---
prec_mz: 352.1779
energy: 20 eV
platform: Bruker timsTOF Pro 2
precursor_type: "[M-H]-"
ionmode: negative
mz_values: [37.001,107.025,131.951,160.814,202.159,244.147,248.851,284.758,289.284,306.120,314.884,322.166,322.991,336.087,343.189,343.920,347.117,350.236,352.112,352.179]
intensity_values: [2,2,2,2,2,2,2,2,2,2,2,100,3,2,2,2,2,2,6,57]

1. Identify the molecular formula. C19H23N5O2
2. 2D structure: c1(CNC(=O)C2CCCOC2c2ccnn2C)nc2cc(C)ccc2[nH]1
3. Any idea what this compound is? (2R,3R)-N-[(5-methyl-1H-1,3-benzodiazol-2-yl)methyl]-2-(1-methyl-1H-pyrazol-5-yl)oxane-3-carboxamide
